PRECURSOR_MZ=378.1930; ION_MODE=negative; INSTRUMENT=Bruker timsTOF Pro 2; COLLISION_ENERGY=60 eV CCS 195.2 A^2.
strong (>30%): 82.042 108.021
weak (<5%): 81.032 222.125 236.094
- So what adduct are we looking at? [M-H]-
- Candidate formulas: C13H26F5N5O2 (-1.0 ppm), C21H25N5O2 (-1.4 ppm), C14H30F4N3O2P (-2.4 ppm), C14H30FN7S2 (+3.9 ppm), C17H33NO6S (-6.8 ppm); 42 CHNOPSFCl formulas within 10 ppm
- Which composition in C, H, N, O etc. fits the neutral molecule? C21H25N5O2
- Precursor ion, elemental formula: C21H24N5O2-
- Annotate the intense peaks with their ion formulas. 222.125 C11H16N3O2-; 108.021 C4H2N3O-; 82.042 C3H4N3-
- Proposed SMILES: CC(C(=O)Nc1ccnn1Cc1cnn(-c2ccccc2)c1)C1CCOCC1
